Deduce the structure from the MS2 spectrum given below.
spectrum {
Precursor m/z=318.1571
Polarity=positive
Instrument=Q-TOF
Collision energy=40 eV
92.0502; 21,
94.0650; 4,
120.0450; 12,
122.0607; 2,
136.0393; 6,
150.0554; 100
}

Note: [M+H]+ assumed; M = 318.1571 - 1.0073 = 317.1498 Da.
Neutral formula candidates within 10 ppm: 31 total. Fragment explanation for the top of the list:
C12H20FN5O4 -0.3 ppm, 100%
C13H24N3O4P -2.0 ppm, 100%
C15H19N5O3 +3.3 ppm, 100%
C10H20ClN9O +6.0 ppm, 100%
C9H20N9O2P +6.5 ppm, 100%
Candidate C15H19N5O3 preferred (+3.3 ppm, RDBE 9); candidates such as C12H20FN5O4 achieve the same coverage only with more heteroatom kinds.
What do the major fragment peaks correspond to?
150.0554 C8H8NO2+, loss of C7H12N4O
136.0393 C7H6NO2+, loss of C8H14N4O
120.0450 C7H6NO+, loss of C8H14N4O2
94.0650 C6H8N+, loss of C9H12N4O3
92.0502 C6H6N+, loss of C9H14N4O3
Substructures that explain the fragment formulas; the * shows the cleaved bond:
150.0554 *C(=O)c1ccc(C)nc1OC
120.0450 *c1ccc(C)nc1OC
94.0650 *c1ccc(C)nc1*
92.0502 *c1ccc(C)nc1*
Compound: COc1nc(C)ccc1C(=O)N1CC(OC)C(c2c[nH]nn2)C1; Formula: C15H19N5O3
